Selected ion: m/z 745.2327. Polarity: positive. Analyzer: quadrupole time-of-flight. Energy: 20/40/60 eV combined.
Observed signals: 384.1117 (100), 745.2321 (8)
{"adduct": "[2M+Na]+", "neutral_mass": "361.1209", "formula": "C16H19N5O3S"}
